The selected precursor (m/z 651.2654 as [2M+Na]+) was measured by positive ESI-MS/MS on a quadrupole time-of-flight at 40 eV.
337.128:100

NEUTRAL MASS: 314.1379
FORMULA: C16H18N4O3
FRAGMENTS: 337.128 C16H18N4NaO3+
RDBE: 10
